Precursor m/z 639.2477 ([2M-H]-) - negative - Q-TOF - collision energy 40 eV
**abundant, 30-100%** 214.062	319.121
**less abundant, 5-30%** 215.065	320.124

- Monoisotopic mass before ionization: 320.1273
- Empirical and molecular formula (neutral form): C18H16N4O2
- What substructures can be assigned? amide; lactam; benzene ring; pyrazole
- Compound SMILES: O=C(Nc1ccc2c[nH]nc2c1)C1CC(=O)N(c2ccccc2)C1
- Assigned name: N-(2H-indazol-6-yl)-5-oxo-1-phenylpyrrolidine-3-carboxamide
